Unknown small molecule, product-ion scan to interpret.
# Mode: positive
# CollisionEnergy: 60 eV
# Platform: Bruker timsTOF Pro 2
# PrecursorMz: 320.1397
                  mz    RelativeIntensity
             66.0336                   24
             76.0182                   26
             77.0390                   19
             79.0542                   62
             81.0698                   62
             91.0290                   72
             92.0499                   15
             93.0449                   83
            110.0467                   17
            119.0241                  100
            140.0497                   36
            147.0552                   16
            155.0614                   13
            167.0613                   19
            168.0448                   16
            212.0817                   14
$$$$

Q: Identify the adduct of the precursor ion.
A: [M+H]+
Q: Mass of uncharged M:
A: 319.1321
Q: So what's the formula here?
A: C19H17N3O2
Q: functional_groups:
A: amide; nitrile; benzene ring; pyridine
Q: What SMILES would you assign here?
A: N#Cc1ccccc1Oc1ccc(NC(=O)C2CC=CCC2)cn1
Q: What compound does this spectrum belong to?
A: N-[6-(2-cyanophenoxy)pyridin-3-yl]cyclohex-3-ene-1-carboxamide
